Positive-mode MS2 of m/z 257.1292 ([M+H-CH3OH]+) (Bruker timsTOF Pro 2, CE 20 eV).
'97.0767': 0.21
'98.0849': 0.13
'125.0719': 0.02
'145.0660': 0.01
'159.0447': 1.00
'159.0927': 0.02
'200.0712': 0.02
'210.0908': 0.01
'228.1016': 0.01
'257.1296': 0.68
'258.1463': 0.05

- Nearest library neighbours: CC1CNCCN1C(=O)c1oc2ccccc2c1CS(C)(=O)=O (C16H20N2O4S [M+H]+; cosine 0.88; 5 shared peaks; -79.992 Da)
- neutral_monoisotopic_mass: 288.1474
- Formula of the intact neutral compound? C16H20N2O3
- What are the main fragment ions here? 159.0447 C10H7O2+, 98.0849 C5H10N2+, 97.0767 C5H9N2+
- Which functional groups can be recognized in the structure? amide, methoxy, secondary amine, benzene ring, piperazine, furan
- Annotation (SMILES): COCc1c(C(=O)N2CCNCC2C)oc2ccccc12
- Proper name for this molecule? (2S)-1-[3-(methoxymethyl)-1-benzofuran-2-carbonyl]-2-methylpiperazine
